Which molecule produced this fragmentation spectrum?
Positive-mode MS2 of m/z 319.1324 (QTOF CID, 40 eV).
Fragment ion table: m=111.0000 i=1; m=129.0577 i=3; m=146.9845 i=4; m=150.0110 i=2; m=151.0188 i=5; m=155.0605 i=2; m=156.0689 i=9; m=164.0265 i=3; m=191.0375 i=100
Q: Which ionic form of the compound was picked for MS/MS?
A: [M+H]+
Q: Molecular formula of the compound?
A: C16H19ClN4O
Q: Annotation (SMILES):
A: CN1CCCN(Cc2ccn(-c3ccc(Cl)cc3)n2)CC1=O
